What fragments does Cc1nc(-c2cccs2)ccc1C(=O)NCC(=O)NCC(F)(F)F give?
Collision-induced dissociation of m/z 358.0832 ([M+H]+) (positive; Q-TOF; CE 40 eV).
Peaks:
(358.0838, 23) <C15H15F3N3O2S+>
(233.0576, 25)
(231.0590, 297) <C12H11N2OS+>
(204.0302, 55)
(202.0327, 1000) <C11H8NOS+>
(174.0377, 294) <C10H8NS+>
(147.0269, 40)
